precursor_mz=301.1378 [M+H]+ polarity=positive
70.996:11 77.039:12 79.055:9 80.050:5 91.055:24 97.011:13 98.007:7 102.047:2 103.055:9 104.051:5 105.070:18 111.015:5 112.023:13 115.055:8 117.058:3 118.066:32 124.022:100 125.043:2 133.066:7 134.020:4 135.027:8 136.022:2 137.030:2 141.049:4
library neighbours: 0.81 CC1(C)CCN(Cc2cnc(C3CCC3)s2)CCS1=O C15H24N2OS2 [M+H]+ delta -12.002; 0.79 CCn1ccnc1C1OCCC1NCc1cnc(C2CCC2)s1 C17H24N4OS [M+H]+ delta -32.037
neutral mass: 300.1296
candidate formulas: C15H25O2PS (-2.5 ppm), C17H20N2OS (+3.0 ppm), C9H16F4N6O (-5.5 ppm), C19H18F2O (-6.8 ppm), C10H21FN2O7 (-9.2 ppm); 36 CHNOPSFCl formulas within 10 ppm
formula: C17H20N2OS
fragments: 124.022 C6H6NS+; 118.066 C8H8N+; 112.023 C5H6NS+; 105.070 C8H9+; 103.055 C8H7+; 91.055 C7H7+; 79.055 C6H7+; 77.039 C6H5+
smiles: OC1Cc2ccccc2C1NCc1cnc(C2CCC2)s1
instrument: Bruker timsTOF Pro 2
collision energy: 60 eV
ccs: 175.4
